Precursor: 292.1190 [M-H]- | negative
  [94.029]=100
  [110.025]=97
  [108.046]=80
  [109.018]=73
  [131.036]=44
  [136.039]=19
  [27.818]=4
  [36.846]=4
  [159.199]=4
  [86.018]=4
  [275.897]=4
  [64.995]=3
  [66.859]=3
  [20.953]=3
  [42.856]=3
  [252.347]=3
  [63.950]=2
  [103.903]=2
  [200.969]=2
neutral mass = 293.1263
candidate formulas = C15H19NO5 (-0.2 ppm), C12H20FNO6 (-4.1 ppm), C10H20ClF4N3 (-6.5 ppm), C13H24FNOS2 (-7.0 ppm), C13H16FN5O2 (-8.6 ppm); 23 CHNOPSFCl formulas within 10 ppm
formula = C15H19NO5
smiles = CCOC1CC(NC(=O)c2ccc(C(=O)O)o2)C12CCC2
instrument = Bruker timsTOF Pro 2
collision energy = 60 eV
ccs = 178.7
